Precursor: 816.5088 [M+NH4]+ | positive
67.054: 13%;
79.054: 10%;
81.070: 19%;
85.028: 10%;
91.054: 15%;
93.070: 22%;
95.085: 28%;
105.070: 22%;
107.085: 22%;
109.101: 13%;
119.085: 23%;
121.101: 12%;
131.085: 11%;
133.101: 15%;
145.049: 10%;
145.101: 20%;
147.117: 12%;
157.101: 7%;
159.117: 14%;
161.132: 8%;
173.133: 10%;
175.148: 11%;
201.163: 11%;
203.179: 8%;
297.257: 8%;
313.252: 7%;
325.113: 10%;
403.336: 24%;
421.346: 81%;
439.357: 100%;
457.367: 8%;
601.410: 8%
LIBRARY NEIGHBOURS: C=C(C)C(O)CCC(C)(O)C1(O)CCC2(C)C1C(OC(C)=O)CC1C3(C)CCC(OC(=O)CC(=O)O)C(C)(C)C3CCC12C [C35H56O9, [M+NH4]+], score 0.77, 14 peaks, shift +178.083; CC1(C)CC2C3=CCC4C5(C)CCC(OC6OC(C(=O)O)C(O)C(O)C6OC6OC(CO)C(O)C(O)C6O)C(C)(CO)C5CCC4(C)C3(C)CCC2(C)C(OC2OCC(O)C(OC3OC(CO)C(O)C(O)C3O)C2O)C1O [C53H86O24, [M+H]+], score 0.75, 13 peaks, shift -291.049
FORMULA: C42H70O14
CLASS: Steroids and steroid derivatives / Steroidal glycosides
SMILES: CC(=CCCC(CO)C1CCC2(C)C3CCC4C(C)(C)C(OC5OC(CO)C(O)C(O)C5O)CC(O)C45CC35CCC12C)COC1OC(CO)C(O)C(O)C1O
INSTRUMENT: Orbitrap ID-X
COLLISION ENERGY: merged NCE 15/20/60
